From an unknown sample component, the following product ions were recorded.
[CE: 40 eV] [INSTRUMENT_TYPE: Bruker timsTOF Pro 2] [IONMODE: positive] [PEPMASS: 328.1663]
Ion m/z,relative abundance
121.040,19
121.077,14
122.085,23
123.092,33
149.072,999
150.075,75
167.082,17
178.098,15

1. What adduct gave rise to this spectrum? [M+H]+
2. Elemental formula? C18H21N3O3
3. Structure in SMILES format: n1cc(C(=O)NCC(C)(C(=O)O)c2ccccc2)c2n1CCCC2
